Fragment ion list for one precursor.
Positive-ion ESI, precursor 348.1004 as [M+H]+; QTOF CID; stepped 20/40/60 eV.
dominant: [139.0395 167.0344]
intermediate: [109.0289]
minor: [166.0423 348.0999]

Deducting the [M+H]+ adduct from the precursor gives 348.1004 - 1.0073 = 347.0931 Da.
formula_candidates=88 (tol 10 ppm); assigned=C18H18ClNO4; error=+2.0 ppm; rdbe=10
Identify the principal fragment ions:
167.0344 C8H7O4+, loss of C10H12ClN
139.0395 C7H7O3+, loss of C11H12ClNO
109.0289 C6H5O2+, loss of C12H14ClNO2
Substructures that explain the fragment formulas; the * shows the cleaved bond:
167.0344 *C(=O)COc1c(C)occc1=O
139.0395 *COc1c(C)occc1=O
109.0289 *c1c(C)occc1=O
Candidate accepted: Cc1occc(=O)c1OCC(=O)N1CC(C)(C)c2ccc(Cl)cc21, C18H18ClNO4.
